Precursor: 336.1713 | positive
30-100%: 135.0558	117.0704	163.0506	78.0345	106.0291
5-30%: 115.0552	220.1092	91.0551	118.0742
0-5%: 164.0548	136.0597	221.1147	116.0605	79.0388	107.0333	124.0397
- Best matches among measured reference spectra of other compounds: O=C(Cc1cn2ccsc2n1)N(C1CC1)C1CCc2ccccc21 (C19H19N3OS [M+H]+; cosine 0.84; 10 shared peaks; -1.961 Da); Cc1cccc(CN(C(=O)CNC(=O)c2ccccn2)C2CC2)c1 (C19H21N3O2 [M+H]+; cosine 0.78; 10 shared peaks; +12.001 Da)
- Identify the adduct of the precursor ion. [M+H]+
- What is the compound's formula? C20H21N3O2
- What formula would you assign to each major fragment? 163.0506 C8H7N2O2+, 135.0558 C7H7N2O+, 117.0704 C9H9+
- SMILES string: O=C(NCC(=O)N(C1CC1)C1CCc2ccccc21)c1ccccn1
- MS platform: Bruker timsTOF Pro 2
- Collision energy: 20/40/60 eV combined
- Collision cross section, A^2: 250.7
